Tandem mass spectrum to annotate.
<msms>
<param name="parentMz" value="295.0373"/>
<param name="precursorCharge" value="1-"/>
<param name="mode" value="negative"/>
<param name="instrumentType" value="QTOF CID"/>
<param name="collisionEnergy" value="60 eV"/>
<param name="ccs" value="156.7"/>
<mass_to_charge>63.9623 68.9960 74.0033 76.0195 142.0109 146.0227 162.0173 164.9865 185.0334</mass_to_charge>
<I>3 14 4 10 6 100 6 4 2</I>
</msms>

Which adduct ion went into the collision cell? [M-H]-
Theoretical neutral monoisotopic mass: 296.0442
Proposed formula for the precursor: C10H10F3N2O3S-
From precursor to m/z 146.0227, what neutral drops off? C4H7NO3S
Empirical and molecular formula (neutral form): C10H11F3N2O3S
Key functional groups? sulfonamide; pyridine; trifluoromethyl
Deduced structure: C(F)(F)(F)c1ccc(S(=O)(=O)NC2CCOC2)cn1
